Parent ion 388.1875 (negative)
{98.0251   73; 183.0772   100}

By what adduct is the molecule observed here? [M+HCOO]-. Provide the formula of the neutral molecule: C19H25N3O3. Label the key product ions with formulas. 183.0772 C8H11N2O3-, 98.0251 C4H4NO2-. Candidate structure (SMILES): O=C(C)NCCNC(=O)CCC(=O)N1CC=C(c2ccccc2)CC1. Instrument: Bruker timsTOF Pro 2. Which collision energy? 20/40/60 eV combined. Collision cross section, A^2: 198.5.
